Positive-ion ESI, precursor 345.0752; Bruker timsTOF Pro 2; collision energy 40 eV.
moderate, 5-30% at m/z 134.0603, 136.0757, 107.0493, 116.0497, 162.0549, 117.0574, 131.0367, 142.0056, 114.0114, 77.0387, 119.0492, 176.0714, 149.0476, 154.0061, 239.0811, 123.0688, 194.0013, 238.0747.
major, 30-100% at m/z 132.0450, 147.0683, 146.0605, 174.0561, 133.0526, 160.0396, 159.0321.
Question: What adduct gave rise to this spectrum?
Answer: [M+H]+
Question: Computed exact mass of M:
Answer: 344.0676
Question: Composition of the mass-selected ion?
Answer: C16H14ClN4O3+
Question: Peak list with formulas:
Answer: 154.0061 C7H5ClNO+; 142.0056 C6H5ClNO+; 114.0114 C5H5ClN+; 107.0493 C7H7O+; 77.0387 C6H5+
Question: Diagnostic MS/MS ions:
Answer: 77.0387 = phenyl
Question: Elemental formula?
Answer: C16H13ClN4O3
Question: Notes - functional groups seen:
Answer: amide, phenol, methoxy, benzene ring, aryl chloride
Question: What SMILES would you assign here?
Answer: COc1cccc(-n2cc(C(=O)Nc3cccc(Cl)c3O)nn2)c1
